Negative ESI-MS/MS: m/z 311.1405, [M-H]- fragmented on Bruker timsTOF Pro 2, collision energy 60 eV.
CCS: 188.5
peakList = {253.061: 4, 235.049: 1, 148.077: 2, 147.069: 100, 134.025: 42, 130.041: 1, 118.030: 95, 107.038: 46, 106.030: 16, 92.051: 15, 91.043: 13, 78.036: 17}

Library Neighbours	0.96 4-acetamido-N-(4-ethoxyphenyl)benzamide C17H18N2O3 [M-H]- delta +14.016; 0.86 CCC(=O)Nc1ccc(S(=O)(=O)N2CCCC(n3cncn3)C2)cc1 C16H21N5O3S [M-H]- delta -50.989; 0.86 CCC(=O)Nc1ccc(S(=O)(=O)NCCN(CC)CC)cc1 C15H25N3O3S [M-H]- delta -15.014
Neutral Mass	312.1474
Candidate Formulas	C18H20N2O3 (+1.2 ppm), C11H26ClN4O2P (-1.3 ppm), C12H22F2N2O5 (-6.1 ppm), C11H17FN8O2 (+6.2 ppm), C13H26F2N2S2 (-8.9 ppm); 37 CHNOPSFCl formulas within 10 ppm
Formula	C18H20N2O3
Groups	amide; benzene ring
Smiles	c1(NC(=O)CC)ccc(C(=O)Nc2ccc(OCC)cc2)cc1
